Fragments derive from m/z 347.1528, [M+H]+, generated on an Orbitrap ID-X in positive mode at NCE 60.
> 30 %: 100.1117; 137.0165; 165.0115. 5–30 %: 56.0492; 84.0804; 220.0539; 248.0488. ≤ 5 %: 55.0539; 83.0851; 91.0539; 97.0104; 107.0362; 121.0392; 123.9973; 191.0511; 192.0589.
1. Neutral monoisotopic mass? 346.1463
2. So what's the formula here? C17H22N4O2S
3. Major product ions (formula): 220.0539 C10H10N3OS+; 165.0115 C7H5N2OS+; 137.0165 C6H5N2S+; 100.1117 C6H14N+; 84.0804 C5H10N+
4. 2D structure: CCc1nc2sc(C(c3ccco3)N3CCCC(C)C3)c(O)n2n1
